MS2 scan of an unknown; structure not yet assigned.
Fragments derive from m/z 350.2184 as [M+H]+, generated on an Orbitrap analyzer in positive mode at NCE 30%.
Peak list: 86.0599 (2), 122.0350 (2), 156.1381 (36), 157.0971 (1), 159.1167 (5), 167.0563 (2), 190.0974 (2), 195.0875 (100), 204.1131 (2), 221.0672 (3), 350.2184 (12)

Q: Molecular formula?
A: C17H27N5O3
Q: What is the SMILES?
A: CN(C)C(=O)Cn1ccc(NC(=O)N2CCC3(CCOCC3)CC2)n1
